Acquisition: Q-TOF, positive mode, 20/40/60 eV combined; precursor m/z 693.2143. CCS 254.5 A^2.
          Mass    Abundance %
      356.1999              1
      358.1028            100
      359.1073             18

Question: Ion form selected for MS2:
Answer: [2M+Na]+
Question: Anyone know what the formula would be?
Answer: C18H16F3NO2
